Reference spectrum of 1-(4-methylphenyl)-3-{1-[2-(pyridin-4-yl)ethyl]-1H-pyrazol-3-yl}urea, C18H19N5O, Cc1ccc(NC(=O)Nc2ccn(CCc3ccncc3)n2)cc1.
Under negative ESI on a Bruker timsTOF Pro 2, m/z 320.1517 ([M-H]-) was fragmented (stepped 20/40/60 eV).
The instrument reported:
82.0420(100) (C3H4N3-), 104.0498(12) (C7H6N-), 106.0668(27) (C7H8N-), 108.0206(49) (C4H2N3O-)
CCS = 190.6
